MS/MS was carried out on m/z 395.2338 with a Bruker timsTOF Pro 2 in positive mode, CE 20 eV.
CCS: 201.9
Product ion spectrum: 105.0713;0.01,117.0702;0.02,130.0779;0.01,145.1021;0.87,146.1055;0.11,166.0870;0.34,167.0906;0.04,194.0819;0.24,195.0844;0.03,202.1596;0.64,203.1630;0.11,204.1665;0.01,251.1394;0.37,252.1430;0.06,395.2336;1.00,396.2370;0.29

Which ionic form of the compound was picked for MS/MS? [M+H]+. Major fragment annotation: 251.1394 C13H19N2O3+; 202.1596 C14H20N+; 194.0819 C10H12NO3+; 166.0870 C9H12NO2+; 145.1021 C11H13+. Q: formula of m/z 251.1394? C13H19N2O3+. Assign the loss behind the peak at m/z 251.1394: C11H12. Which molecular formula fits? C24H30N2O3. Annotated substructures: amide; imide; benzene ring. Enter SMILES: Cc1ccccc1C1CC(N(C(=O)CN2C(=O)C3CCCCC3C2=O)C2CC2)C1.
